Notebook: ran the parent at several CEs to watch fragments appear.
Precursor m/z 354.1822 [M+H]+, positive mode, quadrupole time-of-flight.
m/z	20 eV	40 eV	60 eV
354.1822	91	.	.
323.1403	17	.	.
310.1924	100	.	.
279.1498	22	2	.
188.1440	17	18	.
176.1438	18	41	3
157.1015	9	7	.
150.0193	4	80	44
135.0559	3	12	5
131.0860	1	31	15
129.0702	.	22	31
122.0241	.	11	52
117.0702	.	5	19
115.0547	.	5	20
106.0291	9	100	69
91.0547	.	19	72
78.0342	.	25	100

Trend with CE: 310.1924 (C19H24N3O+) dominant early, 78.0342 (C5H4N+) dominant late.
Fragments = 323.1403 C19H19N2O3+, 310.1924 C19H24N3O+, 279.1498 C18H19N2O+, 188.1440 C13H18N+, 176.1438 C12H18N+, 150.0193 C7H4NO3+, 135.0559 C7H7N2O+, 131.0860 C10H11+
Formula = C20H23N3O3
Smiles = CN1CCCC(CNC(=O)c2ccc(C(=O)O)nc2)C1c1ccccc1
